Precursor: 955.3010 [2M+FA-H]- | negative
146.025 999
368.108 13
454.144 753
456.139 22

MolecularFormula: C23H25N3O5S
double_bond_equivalents: 13
Structural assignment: O=C(CCCN1C(=O)c2ccccc2C1=O)Nc1ccc(S(=O)(=O)N2CCCCC2)cc1
Which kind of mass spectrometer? Bruker timsTOF Pro 2
Energy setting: 60 eV
Collision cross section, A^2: 286.5
